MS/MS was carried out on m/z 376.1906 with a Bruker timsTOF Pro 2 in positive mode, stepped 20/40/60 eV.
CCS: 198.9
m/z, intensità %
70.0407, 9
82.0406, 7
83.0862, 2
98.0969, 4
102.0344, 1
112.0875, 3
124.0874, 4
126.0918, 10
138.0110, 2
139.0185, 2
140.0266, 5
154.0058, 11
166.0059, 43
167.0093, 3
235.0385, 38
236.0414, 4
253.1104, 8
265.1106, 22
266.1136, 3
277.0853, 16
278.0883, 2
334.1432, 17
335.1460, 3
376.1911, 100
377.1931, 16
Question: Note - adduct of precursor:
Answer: [M+H]+
Question: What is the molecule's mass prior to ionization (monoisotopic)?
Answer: 375.1826
Question: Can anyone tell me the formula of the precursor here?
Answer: C19H27ClN5O+
Question: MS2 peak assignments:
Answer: 334.1432 C16H21ClN5O+, 277.0853 C13H14ClN4O+, 265.1106 C14H18ClN2O+, 235.0385 C10H8ClN4O+, 166.0059 C8H5ClNO+, 154.0058 C7H5ClNO+, 126.0918 C7H12NO+, 70.0407 C2H4N3+
Question: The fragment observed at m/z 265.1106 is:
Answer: C14H18ClN2O+
Question: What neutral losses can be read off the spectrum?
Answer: C3H6 (propene) to 334.1432
Question: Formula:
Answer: C19H26ClN5O
Question: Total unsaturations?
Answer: 9
Question: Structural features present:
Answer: amide, aniline nitrogen, benzene ring, piperidine, aryl chloride
Question: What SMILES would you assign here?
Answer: CC1CCCCN1C(=O)c1ccc(NCc2ncnn2C(C)C)cc1Cl
